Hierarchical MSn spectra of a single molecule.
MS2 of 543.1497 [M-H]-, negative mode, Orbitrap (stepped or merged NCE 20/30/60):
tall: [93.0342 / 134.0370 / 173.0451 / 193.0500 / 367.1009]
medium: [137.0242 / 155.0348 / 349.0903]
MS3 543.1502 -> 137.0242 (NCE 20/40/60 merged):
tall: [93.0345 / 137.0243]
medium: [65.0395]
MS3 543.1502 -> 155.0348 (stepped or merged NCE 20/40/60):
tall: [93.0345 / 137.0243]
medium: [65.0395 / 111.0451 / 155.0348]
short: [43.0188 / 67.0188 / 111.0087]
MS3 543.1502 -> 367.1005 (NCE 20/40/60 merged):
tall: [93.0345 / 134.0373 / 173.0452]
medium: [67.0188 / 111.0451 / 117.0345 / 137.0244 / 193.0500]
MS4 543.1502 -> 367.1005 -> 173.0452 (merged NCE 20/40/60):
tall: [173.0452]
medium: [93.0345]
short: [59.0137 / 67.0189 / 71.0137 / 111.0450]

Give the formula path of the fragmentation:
C27H27O12- -(C20H22O9)-> C7H5O3-
C27H27O12- -(C20H20O8)-> C7H7O4-
Formula	C27H28O12
Np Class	Shikimates and Phenylpropanoids; Phenylpropanoids (C6-C3)
Smiles	COc1cc(C=CC(=O)OC2CC(O)(C(=O)O)CC(O)C2OC(=O)C=Cc2ccc(O)c(OC)c2)ccc1O
Name	4,5-Diferuloylquinic acid
Main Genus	Artemisia
